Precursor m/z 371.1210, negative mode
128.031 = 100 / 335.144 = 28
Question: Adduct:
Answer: [M+Cl]-
Question: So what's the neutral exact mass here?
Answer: 336.1510
Question: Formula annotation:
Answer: C15H18F2N6O
Question: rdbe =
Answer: 9
Question: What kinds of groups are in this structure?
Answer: urea, benzene ring, pyrimidine, aryl fluoride
Question: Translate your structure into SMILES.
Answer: CN(C)c1nc(N(C)C)ncc1NC(=O)Nc1cc(F)cc(F)c1
Question: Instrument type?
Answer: Orbitrap ID-X
Question: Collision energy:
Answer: NCE 20%
